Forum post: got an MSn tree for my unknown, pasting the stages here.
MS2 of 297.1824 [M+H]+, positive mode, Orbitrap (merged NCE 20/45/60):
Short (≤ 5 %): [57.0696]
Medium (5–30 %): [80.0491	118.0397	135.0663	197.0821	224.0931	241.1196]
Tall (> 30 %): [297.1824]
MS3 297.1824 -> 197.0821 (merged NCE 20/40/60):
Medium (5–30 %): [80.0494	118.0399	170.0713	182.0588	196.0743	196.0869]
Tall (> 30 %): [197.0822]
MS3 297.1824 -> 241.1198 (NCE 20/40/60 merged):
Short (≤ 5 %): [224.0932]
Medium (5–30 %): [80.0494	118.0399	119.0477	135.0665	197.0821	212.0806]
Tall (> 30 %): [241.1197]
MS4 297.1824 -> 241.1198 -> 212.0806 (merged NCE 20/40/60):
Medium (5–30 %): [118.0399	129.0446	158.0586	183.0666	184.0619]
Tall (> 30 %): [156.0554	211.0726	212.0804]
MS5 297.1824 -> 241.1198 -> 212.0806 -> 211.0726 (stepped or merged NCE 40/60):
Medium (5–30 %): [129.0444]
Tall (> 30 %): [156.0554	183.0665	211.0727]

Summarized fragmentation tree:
C16H21N6+ -(C4H8)-> C12H13N6+ -(C2H5)-> C10H8N6+ -(H)-> C10H7N6+
- What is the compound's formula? C16H20N6
- Any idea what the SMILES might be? CC(C)Cn1ncc(Nc2ncnc3[nH]ccc23)c1C1CC1
